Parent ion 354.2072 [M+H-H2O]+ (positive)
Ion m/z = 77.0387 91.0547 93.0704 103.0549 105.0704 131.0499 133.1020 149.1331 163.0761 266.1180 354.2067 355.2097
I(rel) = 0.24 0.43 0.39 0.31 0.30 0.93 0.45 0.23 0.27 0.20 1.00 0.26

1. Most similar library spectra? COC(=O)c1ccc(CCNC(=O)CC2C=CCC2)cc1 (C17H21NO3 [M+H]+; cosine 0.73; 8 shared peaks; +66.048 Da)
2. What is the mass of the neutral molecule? 371.2097
3. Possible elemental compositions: C22H29NO4 (+2.2 ppm), C16H31F2NO6 (-3.9 ppm), C15H34NO7P (+8.6 ppm); 42 CHNOPSFCl formulas within 10 ppm
4. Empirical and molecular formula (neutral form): C22H29NO4
5. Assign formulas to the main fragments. 133.1020 C10H13+; 131.0499 C9H7O+; 103.0549 C8H7+; 93.0704 C7H9+; 91.0547 C7H7+
6. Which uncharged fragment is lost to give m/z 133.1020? C12H15NO3
7. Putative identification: methyl 4-{2-[2-(3-hydroxyadamantan-1-yl)acetamido]ethyl}benzoate
8. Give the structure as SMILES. COC(=O)c1ccc(CCNC(=O)CC23CC4CC(CC(O)(C4)C2)C3)cc1
9. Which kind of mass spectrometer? Bruker timsTOF Pro 2
10. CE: stepped 20/40/60 eV
11. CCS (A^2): 185.5
